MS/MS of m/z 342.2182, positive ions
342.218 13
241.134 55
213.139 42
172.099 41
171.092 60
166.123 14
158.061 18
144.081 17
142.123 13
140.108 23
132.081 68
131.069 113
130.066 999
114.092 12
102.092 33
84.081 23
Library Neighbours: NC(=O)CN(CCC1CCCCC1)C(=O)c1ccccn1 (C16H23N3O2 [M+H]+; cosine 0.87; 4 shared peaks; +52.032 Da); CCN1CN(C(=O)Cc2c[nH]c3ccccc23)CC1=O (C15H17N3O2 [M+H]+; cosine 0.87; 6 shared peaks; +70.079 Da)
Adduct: [M+H]+
Formula: C20H27N3O2
Precursor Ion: C20H28N3O2+
Fragments: 241.134 C15H17N2O+, 213.139 C14H17N2+, 171.092 C11H11N2+, 132.081 C9H10N+, 130.066 C9H8N+
Diagnostic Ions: 84.081 = tetrahydropyridinium (piperidine type)
Smiles: CC1CN(C2CCN(C(=O)Cn3ccc4ccccc43)CC2)CCO1
Instrument: Bruker timsTOF Pro 2
Collision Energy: 40 eV
Ccs: 172.8
